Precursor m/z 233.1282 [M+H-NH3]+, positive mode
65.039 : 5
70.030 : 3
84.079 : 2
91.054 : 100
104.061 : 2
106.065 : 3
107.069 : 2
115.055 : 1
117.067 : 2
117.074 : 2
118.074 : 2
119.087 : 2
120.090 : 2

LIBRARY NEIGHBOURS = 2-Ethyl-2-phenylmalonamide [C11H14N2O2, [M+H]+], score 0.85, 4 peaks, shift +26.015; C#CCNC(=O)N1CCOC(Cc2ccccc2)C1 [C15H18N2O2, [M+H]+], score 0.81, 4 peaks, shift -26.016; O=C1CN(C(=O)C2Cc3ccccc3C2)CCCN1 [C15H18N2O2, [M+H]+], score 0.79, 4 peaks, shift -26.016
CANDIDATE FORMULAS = C13H19N3O2 (-1.0 ppm), C8H20ClN7 (+2.4 ppm), C11H24NO3P (-7.7 ppm); 7 CHNOPSFCl formulas within 10 ppm
FORMULA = C13H19N3O2
RDBE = 6
SMILES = NC(=O)NC(C)C(=O)NCCCc1ccccc1
INSTRUMENT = Bruker timsTOF Pro 2
COLLISION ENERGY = 40 eV
CCS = 150.6
